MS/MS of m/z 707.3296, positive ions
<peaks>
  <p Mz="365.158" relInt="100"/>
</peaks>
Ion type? [2M+Na]+
Molecular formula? C18H22N4O3
Which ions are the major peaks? 365.158 C18H22N4NaO3+
How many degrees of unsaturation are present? 10
Which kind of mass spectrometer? Bruker timsTOF Pro 2
Which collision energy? 40 eV
Collision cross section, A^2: 272.6
